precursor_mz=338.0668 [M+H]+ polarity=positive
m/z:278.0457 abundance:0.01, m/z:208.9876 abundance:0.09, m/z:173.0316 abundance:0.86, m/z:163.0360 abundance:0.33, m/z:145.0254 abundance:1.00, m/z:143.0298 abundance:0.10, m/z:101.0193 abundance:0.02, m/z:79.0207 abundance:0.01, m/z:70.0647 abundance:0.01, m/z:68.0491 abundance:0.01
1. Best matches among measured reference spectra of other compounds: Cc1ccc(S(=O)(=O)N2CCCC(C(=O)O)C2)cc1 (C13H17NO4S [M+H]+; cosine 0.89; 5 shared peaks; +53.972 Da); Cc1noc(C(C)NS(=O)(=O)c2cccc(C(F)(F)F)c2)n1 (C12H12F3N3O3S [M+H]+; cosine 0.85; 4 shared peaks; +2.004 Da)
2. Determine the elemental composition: C13H14F3NO4S
3. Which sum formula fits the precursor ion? C13H15F3NO4S+
4. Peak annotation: 208.9876 C7H4F3O2S+; 145.0254 C7H4F3+
5. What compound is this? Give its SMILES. O=C(O)CC1CCCN1S(=O)(=O)c1cccc(C(F)(F)F)c1
6. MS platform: Orbitrap ID-X
7. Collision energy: 60% (normalized)
